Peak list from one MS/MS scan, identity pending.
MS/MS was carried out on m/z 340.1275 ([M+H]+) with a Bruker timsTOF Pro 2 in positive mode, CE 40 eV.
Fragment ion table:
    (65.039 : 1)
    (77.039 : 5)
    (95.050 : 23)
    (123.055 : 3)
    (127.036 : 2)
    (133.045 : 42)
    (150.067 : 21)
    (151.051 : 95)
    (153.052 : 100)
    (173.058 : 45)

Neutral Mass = 339.1195
Precursor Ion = C16H17F3N3O2+
Fragments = 173.058 C9H8F3+, 151.051 C7H7N2O2+, 150.067 C7H8N3O+
Diagnostic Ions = 77.039 = phenyl
Formula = C16H16F3N3O2
Rdbe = 9
Groups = amide, benzene ring, trifluoromethyl
Smiles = Cc1n[nH]c(=O)c(C(=O)NCCc2ccc(C(F)(F)F)cc2)c1C
